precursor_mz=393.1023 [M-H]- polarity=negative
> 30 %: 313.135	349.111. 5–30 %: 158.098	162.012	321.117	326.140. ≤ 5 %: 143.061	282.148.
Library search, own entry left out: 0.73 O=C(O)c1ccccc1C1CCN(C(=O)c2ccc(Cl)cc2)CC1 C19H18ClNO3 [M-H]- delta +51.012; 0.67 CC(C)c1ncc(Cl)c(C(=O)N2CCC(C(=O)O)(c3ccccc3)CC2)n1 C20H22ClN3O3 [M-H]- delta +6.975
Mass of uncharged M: 394.1084
Which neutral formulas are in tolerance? C13H12F6N8 (+1.7 ppm), C22H19ClN2O3 (+2.9 ppm), C13H24F2O9S (-3.4 ppm), C15H16ClFN8O2 (+6.8 ppm); 184 CHNOPSFCl formulas within 10 ppm
Which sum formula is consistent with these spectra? C22H19ClN2O3
Index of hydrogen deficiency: 14
Structure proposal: O=C(c1cc(Cl)cc2cccnc12)N1CCC(C(=O)O)(c2ccccc2)CC1
Name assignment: 1-(6-chloroquinoline-8-carbonyl)-4-phenylpiperidine-4-carboxylic acid
MS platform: Bruker timsTOF Pro 2
Which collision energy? stepped 20/40/60 eV
CCS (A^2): 287.2
